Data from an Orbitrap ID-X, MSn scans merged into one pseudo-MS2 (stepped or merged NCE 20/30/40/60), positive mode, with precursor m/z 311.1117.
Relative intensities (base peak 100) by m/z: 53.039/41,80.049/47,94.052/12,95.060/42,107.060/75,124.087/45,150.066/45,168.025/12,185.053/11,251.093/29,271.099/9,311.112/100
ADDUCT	[M+H]+
FORMULA	C14H13F3N4O
SMILES	O=C(Nc1ccccc1C(F)(F)F)N1CCc2nc[nH]c2C1
NAME	N-[2-(TRIFLUOROMETHYL)PHENYL]-1H,4H,5H,6H,7H-IMIDAZO[4,5-C]PYRIDINE-5-CARBOXAMIDE
